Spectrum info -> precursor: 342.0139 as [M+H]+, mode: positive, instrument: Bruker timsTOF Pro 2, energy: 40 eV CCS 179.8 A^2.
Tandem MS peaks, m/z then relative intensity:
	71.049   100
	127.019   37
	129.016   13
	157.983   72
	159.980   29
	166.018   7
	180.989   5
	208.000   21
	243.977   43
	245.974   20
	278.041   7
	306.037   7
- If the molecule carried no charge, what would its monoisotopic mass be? 341.0059
- What's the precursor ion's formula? C13H13ClN3O2S2+
- Major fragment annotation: 243.977 C8H7ClN3S2+, 157.983 C6H5ClNS+, 71.049 C4H7O+
- Annotate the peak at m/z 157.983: C6H5ClNS+
- Seeing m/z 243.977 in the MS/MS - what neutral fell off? C5H6O2
- Formula: C13H12ClN3O2S2
- Anyone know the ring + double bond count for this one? 9
- Can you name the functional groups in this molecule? amide, benzene ring, aryl chloride
- SMILES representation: O=C(Nc1ccc(Sc2nncs2)c(Cl)c1)C1CCCO1
